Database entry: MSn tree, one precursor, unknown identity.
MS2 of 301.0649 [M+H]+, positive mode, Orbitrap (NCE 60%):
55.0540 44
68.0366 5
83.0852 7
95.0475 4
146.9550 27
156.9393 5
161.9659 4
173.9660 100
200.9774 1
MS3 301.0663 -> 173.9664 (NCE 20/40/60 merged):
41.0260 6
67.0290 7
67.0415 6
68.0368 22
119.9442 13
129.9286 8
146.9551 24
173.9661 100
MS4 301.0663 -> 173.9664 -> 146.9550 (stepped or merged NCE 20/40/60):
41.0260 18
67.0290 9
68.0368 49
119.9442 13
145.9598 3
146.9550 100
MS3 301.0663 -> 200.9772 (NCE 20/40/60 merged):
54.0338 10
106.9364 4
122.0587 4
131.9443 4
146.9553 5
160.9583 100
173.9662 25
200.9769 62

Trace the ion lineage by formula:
C11H18BrN4O+ -(C7H13NO)-> C4H5BrN3+ -(CHN)-> C3H4BrN2+
C11H18BrN4O+ -(C6H12O)-> C5H6BrN4+
Chemical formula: C11H17BrN4O
Give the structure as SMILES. Nc1nn(CC(=O)NC2CCCCC2)cc1Br
